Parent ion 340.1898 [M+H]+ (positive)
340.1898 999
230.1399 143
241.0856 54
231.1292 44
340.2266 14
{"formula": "C21H25NO3", "rdbe": "10", "smiles": "CC1CCN(C(=O)c2cccc(OCCOc3ccccc3)c2)CC1", "instrument": "Orbitrap ID-X", "collision_energy": "20% (normalized)"}
